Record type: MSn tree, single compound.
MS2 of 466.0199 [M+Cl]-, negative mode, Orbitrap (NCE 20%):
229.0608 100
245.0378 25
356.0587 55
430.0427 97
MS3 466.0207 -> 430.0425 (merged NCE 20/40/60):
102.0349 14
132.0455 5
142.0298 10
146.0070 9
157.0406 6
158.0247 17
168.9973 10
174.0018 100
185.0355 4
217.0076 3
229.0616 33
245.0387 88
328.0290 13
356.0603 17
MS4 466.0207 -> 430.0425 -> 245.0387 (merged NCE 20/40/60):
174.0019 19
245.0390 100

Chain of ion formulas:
C20H15Cl2FN3O3S- -(ClH)-> C20H14ClFN3O3S-
{"formula": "C20H15ClFN3O3S", "smiles": "CCn1c(SCC(=O)Nc2ccc(F)c(Cl)c2)nc2c(oc3ccccc32)c1=O"}
